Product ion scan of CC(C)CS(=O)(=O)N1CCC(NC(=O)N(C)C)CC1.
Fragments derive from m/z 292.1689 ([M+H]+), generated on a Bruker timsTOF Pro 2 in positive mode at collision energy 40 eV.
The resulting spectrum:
122.072 100
72.045 78
111.044 18
127.087 16
95.050 9
82.065 6
84.082 5
68.051 5
67.054 5
117.001 3
81.058 2
130.033 2
CCS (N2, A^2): 164.2
